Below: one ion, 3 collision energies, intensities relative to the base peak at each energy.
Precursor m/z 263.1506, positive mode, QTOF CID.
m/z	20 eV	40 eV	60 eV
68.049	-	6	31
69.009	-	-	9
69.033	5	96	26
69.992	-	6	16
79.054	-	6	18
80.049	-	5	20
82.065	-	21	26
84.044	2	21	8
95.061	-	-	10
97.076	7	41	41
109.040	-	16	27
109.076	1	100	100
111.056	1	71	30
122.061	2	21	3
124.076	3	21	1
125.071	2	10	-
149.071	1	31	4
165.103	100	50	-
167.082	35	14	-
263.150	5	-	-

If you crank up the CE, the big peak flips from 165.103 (C9H13N2O+) to 109.076 (C6H9N2+).
Adduct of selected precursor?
[M+H]+
Major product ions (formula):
167.082 C8H11N2O2+, 165.103 C9H13N2O+, 149.071 C8H9N2O+, 125.071 C6H9N2O+, 111.056 C5H7N2O+, 109.076 C6H9N2+, 109.040 C5H5N2O+, 97.076 C5H9N2+
Neutral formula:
C13H18N4O2
Write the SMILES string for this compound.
Cc1cc(C)n(CC(C)C(=O)Nc2cc(C)on2)n1
